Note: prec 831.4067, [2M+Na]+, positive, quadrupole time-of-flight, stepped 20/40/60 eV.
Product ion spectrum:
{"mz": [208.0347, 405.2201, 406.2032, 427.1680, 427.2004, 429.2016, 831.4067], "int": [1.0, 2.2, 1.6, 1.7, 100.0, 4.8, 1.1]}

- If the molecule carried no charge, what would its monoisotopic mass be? 404.2100
- Which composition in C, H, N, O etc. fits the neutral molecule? C25H28N2O3
- Fragment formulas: 427.2004 C25H28N2NaO3+
